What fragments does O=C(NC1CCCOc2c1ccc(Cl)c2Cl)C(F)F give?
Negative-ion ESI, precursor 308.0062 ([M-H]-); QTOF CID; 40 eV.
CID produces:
94.0104=38.7
151.9903=7.5 C7H3ClNO-
160.9563=100.0 C6H3Cl2O-
185.9517=10.6 C7H2Cl2NO-
211.9679=12.9 C9H4Cl2NO-
212.9879=38.7 C10H7Cl2O-
227.9632=5.5 C9H4Cl2NO2-
227.9753=2.6 C10H6Cl2O2-
